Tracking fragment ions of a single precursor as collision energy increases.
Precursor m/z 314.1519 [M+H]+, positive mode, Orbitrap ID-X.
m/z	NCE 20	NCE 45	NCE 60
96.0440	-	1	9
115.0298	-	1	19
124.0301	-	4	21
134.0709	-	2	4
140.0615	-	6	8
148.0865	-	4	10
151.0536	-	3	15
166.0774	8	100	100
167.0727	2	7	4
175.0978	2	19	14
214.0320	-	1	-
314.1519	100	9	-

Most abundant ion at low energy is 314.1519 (C15H17FN7+); at high energy it is 166.0774 (C8H9FN3+).
{"formula": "C15H16FN7", "smiles": "c1nc(N2CCN(c3cc(C)nc4ccnn34)CC2)ncc1F"}
